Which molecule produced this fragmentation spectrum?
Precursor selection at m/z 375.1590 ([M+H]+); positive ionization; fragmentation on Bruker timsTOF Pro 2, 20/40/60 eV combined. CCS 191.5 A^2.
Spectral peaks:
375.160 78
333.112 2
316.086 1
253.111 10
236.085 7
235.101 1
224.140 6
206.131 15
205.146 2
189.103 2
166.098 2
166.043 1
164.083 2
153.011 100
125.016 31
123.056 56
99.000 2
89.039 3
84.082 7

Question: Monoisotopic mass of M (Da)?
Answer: 374.1510
Question: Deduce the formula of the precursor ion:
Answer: C19H24ClN4O2+
Question: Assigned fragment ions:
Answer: 253.111 C13H18ClN2O+, 236.085 C13H15ClNO+, 153.011 C8H6ClO+, 125.016 C7H6Cl+, 123.056 C6H7N2O+, 89.039 C7H5+, 84.082 C5H10N+
Question: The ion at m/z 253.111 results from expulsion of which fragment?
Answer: C6H6N2O
Question: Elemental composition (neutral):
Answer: C19H23ClN4O2
Question: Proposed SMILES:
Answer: CCc1cc(C(=O)N2CC(NC(=O)c3c(C)cccc3Cl)CC2C)[nH]n1
Question: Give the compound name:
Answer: 2-chloro-N-[1-(3-ethyl-1H-pyrazole-5-carbonyl)-5-methylpyrrolidin-3-yl]-6-methylbenzamide
